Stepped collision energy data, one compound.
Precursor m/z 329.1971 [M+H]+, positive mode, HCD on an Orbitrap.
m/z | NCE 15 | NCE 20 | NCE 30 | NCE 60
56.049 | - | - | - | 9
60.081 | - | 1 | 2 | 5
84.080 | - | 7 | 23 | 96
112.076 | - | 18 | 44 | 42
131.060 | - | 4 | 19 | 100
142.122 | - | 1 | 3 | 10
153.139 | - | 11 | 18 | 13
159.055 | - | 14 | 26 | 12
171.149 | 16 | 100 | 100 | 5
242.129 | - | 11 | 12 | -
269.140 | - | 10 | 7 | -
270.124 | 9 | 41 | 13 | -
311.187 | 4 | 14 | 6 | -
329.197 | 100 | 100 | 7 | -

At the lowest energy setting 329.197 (C18H25N4O2+) is the base peak; at the highest, 131.060 (C8H7N2+) is.
{"formula": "C18H24N4O2", "smiles": "c1n[nH]c2cc(CC(=O)N3CCCC(C(=O)NCCC)C3)ccc12"}
